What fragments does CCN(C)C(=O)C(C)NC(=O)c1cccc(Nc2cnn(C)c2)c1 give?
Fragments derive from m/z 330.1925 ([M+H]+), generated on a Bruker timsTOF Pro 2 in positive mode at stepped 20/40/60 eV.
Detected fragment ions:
117.0579   6 "C8H7N+", 129.0581   8 "C9H7N+", 145.0767   27 "C9H9N2+", 155.0606   29 "C10H7N2+", 157.0670   8, 171.0781   10, 172.0883   60 "C10H10N3+", 200.0832   100 "C11H10N3O+", 243.1268   6 "C13H15N4O+", 271.1173   15
CCS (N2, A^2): 249.0
